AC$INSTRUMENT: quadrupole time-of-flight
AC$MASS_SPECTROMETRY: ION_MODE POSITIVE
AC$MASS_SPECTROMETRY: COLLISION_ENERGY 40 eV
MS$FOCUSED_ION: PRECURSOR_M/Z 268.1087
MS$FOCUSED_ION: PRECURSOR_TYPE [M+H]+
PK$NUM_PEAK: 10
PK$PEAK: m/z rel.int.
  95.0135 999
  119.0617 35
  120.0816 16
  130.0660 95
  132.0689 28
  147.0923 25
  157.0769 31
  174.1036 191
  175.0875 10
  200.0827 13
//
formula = C15H13N3O2
smiles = c1nn(-c2ccccc2)c(NC(=O)c2ccoc2)c1C
